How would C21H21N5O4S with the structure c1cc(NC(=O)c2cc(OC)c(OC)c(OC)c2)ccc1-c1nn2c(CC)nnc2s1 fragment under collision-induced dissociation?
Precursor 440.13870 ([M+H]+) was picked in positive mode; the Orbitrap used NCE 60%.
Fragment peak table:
+++ above 30% of base peak: 195.06518 [C10H11O4+] | ++ 5-30%: 79.05396 [C6H7+], 124.05163, 139.07512 [C8H11O2+], 152.04664 [C8H8O3+], 167.07026 [C9H11O3+] | + below 5%: 81.06964, 96.05681, 109.06457 [C7H9O+], 122.03589, 179.03390 [C9H7O4+], 185.08072
